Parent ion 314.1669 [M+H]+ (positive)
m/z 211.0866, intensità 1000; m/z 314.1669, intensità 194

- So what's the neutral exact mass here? 313.1590
- Formula: C18H20FN3O
- What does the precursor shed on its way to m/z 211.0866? C5H10FN
- Structure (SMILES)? Cc1cc(NC(=O)NC2CC(C)(F)C2)ccc1-c1ccncc1
- MS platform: Orbitrap ID-X
- CE: 30% (normalized)
